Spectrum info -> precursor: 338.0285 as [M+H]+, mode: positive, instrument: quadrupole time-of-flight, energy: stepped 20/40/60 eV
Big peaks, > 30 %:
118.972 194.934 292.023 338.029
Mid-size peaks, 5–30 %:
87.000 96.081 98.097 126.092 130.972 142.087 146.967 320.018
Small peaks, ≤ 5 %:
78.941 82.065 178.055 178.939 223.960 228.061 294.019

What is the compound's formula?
C12H16ClNO4S2
Which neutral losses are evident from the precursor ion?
CH2O2 (formic acid (or H2O + CO)) to 292.023
What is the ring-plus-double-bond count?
5
Identify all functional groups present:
carboxylic acid, sulfonamide, piperidine, thiophene, aryl chloride
Tentative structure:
Cc1cc(S(=O)(=O)N2CCC(C(=O)O)C(C)C2)sc1Cl
